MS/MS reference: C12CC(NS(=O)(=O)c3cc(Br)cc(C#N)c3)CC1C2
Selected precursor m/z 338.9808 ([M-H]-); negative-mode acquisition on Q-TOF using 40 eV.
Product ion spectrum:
strong (>30%): 78.9195 [Br-]
medium (5-30%): 101.0275 [C7H3N-] 164.9886 [C7H3NO2S-] 194.9553 258.9174 [C7H4BrN2O2S-] 275.0183 338.9812 [C13H12BrN2O2S-]
weak (<5%): 63.9636 [O2S-] 179.9442 [C7H3BrN-] 220.9724
